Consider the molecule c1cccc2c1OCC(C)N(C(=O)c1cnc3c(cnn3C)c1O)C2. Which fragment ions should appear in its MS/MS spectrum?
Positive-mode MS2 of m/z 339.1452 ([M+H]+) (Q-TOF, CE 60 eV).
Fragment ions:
mz,intensity
92.0517,2
93.0459,6
108.0565,4
120.0564,8
132.0566,4
147.0562,4
148.0514,12
160.0396,2
175.0623,100
176.0461,20
CCS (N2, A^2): 177.8
